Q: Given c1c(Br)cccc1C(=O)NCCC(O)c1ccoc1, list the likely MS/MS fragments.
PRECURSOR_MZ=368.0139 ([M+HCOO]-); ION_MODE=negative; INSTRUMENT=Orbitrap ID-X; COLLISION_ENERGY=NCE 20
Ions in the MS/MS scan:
44.9975 0.15; 197.9542 0.26; 253.9801 0.02; 322.0060 1.00.
